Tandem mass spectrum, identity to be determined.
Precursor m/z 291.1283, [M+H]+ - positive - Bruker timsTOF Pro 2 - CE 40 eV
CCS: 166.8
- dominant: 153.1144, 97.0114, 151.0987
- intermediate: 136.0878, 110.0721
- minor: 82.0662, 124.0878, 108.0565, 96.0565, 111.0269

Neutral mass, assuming [M+H]+: 291.1283 - 1.0073 = 290.1210 Da.
29 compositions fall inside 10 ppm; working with C14H18N4OS (+3.1 ppm; RDBE 8).
Fragments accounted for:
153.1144 C7H13N4+, loss of C7H6OS
151.0987 C7H11N4+, loss of C7H8OS
136.0878 C7H10N3+, loss of C7H9NOS
110.0721 C5H8N3+, loss of C9H11NOS
97.0114 C5H5S+, loss of C9H14N4O
Q: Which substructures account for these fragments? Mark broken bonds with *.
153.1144 *N1CCC(c2nnc[nH]2)CC1
151.0987 *N1CCC(c2nnc[nH]2)CC1
136.0878 *CCC(CC*)c1nnc[nH]1
97.0114 *Cc1cccs1
Annotated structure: 3-(thiophen-2-yl)-1-[4-(4H-1,2,4-triazol-3-yl)piperidin-1-yl]propan-1-one (C14H18N4OS), O=C(CCc1cccs1)N1CCC(c2nnc[nH]2)CC1
